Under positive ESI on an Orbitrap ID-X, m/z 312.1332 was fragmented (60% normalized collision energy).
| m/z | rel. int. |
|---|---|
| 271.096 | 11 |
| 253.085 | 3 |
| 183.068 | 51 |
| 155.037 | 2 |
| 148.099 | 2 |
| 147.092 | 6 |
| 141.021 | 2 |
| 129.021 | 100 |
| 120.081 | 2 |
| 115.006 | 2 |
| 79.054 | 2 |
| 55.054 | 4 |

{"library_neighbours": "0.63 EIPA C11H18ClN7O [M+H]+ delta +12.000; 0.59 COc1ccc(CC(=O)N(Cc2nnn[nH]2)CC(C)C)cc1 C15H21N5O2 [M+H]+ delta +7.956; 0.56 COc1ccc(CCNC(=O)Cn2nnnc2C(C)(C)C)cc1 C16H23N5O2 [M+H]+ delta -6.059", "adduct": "[M+H]+", "candidate_formulas": "C12H18ClN7O (-0.7 ppm), C13H21F3NO2P (-0.9 ppm), C9H18F5N3O3 (-2.9 ppm); 19 CHNOPSFCl formulas within 5 ppm", "formula": "C12H18ClN7O", "fragments": "55.054 C4H7+", "class": "Organoheterocyclic compounds > Diazines > Pyrazines", "smiles": "NC(N)=NC(=O)c1nc(Cl)c(N2CCCCCC2)nc1N", "name": "n,n-hexamethyleneamiloride"}
